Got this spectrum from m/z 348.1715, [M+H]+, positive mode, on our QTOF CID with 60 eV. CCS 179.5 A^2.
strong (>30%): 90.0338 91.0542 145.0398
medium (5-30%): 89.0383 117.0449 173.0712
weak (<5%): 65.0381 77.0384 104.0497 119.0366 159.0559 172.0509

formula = C21H21N3O2
diagnostic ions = 91.0542 = benzyl/tropylium
groups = amide; benzene ring
smiles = CCn1nc(C(=O)N(Cc2ccccc2)C2CC2)c(=O)c2ccccc21
